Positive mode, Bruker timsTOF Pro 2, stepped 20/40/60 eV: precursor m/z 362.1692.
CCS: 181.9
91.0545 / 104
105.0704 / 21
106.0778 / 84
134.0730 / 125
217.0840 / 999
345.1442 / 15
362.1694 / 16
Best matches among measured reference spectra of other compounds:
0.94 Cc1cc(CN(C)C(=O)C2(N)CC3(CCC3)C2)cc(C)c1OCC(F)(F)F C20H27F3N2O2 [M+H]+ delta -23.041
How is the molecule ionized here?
[M+H]+
Suggest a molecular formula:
C16H22F3N3O3
MS2 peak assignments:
217.0840 C11H12F3O+, 91.0545 C7H7+
Functional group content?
amide, imide, tertiary amine, urea, benzene ring, trifluoromethyl
Structure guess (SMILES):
Cc1cc(CN(C)C(C)C(=O)NC(N)=O)cc(C)c1OCC(F)(F)F
